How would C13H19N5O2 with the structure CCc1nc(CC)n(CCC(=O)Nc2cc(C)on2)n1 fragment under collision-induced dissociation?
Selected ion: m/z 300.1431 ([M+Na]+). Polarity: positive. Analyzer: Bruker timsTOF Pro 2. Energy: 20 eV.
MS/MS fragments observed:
S (above 30% of base peak): 175.048 [C7H8N2NaO2+], 175.054
M (5-30%): 243.094, 300.141 [C13H19N5NaO2+]
W (below 5%): 190.097
Ion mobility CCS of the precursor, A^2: 171.5
